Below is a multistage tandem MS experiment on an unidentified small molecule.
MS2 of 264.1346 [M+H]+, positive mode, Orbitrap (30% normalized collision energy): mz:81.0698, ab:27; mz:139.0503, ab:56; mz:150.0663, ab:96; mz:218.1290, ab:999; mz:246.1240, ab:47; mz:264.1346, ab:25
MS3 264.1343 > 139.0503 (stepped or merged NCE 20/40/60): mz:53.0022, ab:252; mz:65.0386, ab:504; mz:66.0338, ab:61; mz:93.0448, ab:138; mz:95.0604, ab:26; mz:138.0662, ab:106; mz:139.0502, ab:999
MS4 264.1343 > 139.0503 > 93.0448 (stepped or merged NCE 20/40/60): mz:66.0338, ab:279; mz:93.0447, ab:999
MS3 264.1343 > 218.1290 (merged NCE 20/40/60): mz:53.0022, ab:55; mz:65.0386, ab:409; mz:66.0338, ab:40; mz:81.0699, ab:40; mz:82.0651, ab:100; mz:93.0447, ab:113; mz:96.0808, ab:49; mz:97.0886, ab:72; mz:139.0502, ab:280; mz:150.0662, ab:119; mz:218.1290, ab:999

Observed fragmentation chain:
C13H18N3O3+ -(CH2O2)-> C12H16N3O+
Which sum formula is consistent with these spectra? C13H17N3O3. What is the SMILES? Cc1ccc(C(=O)N2CCCC(C)(C(=O)O)C2)nn1.
